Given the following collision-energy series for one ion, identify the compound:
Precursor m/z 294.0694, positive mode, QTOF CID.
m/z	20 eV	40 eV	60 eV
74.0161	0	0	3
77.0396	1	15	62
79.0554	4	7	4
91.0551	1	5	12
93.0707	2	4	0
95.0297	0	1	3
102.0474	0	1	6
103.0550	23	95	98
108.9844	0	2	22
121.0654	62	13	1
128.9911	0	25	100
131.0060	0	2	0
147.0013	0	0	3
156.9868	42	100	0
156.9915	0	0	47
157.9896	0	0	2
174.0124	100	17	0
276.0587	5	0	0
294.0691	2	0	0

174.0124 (C7H6ClFNO+) rules the low-energy spectrum, and 128.9911 (C6H3ClF+) rules the high-energy one.
- Identify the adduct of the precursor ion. [M+H]+
- Top-ranked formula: C15H13ClFNO2
- Structure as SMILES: O=C(NC(CO)c1ccccc1)c1ccc(F)c(Cl)c1
- Identified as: 3-chloro-4-fluoro-N-[(1R)-2-hydroxy-1-phenylethyl]benzamide
